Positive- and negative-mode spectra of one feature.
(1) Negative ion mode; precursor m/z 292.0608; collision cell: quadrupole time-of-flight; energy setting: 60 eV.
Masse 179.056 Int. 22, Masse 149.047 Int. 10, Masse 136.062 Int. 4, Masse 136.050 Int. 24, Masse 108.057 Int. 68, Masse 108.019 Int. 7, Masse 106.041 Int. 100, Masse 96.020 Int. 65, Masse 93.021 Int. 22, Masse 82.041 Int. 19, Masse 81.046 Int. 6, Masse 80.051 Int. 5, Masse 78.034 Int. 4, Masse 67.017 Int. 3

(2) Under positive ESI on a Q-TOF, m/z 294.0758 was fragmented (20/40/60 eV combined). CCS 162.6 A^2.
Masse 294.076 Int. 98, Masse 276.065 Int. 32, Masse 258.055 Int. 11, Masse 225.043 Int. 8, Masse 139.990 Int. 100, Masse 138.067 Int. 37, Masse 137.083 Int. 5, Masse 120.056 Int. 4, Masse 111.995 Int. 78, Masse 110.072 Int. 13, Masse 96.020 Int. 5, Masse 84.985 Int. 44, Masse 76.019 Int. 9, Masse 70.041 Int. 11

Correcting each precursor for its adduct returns 293.0681 from 292.0608 as [M-H]-, 293.0685 from 294.0758 as [M+H]+.
Formula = C12H12ClN5O2
Fragments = from the [M+H]+ precursor, 276.065 C12H11ClN5O+, 139.990 C6H3ClNO+, 138.067 C6H8N3O+, 111.995 C5H3ClN+, 110.072 C5H8N3+
Smiles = O=C(NC1CCOC1c1ncn[nH]1)c1ccncc1Cl
